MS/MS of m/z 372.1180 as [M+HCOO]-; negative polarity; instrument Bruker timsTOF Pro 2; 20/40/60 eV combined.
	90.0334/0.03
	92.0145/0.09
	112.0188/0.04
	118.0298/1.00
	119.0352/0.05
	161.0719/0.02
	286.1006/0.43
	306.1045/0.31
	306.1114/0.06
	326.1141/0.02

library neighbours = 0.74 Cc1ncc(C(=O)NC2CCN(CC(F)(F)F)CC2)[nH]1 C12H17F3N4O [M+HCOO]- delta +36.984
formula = C15H16F3N3O2
fragments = 306.1045 C15H14F2N3O2-, 118.0298 C7H4NO-, 112.0188 C8H2N-, 92.0145 C5H2NO-
groups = amide; tertiary amine; nitrile; benzene ring; pyrrolidine; trifluoromethyl
smiles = N#Cc1ccccc1OCCN1CC(C(N)=O)C(C(F)(F)F)C1
